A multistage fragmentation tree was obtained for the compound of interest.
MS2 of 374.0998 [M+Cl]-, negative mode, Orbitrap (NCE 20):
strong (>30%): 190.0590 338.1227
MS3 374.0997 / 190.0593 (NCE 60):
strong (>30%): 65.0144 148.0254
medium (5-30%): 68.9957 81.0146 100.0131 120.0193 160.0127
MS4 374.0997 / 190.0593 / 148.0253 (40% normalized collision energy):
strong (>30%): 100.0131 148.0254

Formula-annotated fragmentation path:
C15H16ClF3N5O-, minus C8H9ClN2O gives C7H7F3N3-, minus C2H4N gives C5H3F3N2-
FORMULA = C15H16F3N5O
SMILES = Cc1cc(NC(=O)N2CCn3nc(C(F)(F)F)cc3C2)cc(C)n1
